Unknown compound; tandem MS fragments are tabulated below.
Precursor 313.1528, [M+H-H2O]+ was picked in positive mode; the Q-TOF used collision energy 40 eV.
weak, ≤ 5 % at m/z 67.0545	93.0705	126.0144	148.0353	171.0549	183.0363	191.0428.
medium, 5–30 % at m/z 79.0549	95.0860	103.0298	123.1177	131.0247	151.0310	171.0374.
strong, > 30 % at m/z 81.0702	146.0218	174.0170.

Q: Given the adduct [M+H-H2O]+, what is the neutral mass? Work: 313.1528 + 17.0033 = 330.1561 Da.
Elemental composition C16H21F3N2O2 (+1.7 ppm, RDBE 6), picked from 45 formulas within 10 ppm.
Can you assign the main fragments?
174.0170 C7H3F3NO+, loss of C9H17N
151.0310 C7H4FN2O+, loss of C9H16F2
146.0218 C6H3F3N+, loss of C10H17NO
123.1177 C9H15+, loss of C7H5F3N2O
81.0702 C6H9+, loss of C10H11F3N2O
Identified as CC(O)(CNC(=O)c1ccncc1C(F)(F)F)C1CCCCC1 (molecular formula C16H21F3N2O2).
